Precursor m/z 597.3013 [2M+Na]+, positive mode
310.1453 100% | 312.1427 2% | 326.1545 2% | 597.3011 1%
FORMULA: C14H25NO3S
PRECURSOR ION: C28H50N2NaO6S2+
FRAGMENTS: 310.1453 C14H25NNaO3S+
INSTRUMENT: Bruker timsTOF Pro 2
COLLISION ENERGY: 20 eV
CCS: 239.8
